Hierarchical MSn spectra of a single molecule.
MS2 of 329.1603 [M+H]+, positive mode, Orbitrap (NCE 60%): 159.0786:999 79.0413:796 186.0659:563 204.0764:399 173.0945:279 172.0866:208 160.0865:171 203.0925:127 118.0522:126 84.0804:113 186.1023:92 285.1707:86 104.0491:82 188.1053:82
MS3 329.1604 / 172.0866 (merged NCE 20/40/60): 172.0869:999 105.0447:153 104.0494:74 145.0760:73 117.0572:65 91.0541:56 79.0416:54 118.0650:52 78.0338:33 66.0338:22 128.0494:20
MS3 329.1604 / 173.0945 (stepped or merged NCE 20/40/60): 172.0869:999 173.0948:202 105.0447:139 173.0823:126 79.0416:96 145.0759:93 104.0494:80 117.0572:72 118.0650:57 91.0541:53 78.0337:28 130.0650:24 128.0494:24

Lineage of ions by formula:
C17H21N4O3+, minus C7H11NO3 gives C10H10N3+
C17H21N4O3+, minus C7H10NO3 gives C10H11N3+
1. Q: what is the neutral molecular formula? C17H20N4O3
2. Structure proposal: C(C(=O)O)C1CCCCN1C(=O)c1cc(-c2ccncc2)nn1C
